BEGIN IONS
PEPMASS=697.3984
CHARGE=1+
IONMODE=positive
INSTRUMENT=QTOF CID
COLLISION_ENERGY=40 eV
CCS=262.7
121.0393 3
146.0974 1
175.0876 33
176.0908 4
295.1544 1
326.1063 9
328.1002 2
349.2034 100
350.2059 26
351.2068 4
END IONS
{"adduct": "[2M+H]+", "formula": "C21H24N4O", "smiles": "Cc1cccc2c(CCNC(=O)c3ccc(NCC4CC4)nc3)c[nH]c12"}
